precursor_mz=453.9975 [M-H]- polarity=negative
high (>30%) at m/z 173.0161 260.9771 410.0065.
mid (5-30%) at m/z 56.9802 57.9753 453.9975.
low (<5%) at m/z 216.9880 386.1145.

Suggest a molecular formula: C22H14ClNO4S2. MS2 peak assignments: 410.0065 C21H13ClNO2S2-; 260.9771 C13H6ClO2S-; 173.0161 C11H6Cl-. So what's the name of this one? 4E2RCat. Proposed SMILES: O=C(O)c1cc(-c2ccc(C=C3SC(=S)N(Cc4ccccc4)C3=O)o2)ccc1Cl. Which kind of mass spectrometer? Orbitrap ID-X, MSn scans merged into one pseudo-MS2. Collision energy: NCE 15/20/40/60 merged.
